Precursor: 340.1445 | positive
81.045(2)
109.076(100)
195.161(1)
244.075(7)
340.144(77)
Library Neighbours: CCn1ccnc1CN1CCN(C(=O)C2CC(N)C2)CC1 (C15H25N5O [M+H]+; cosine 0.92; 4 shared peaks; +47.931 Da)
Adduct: [M+H]+
Formula: C14H21N5O3S
Precursor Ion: C14H22N5O3S+
Fragments: 244.075 C9H14N3O3S+; 109.076 C6H9N2+
Smiles: o1ccc(CS(=O)(=O)N2CCN(Cc3nccn3CC)CC2)n1
Instrument: Bruker timsTOF Pro 2
Collision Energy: 20 eV
Ccs: 174.0
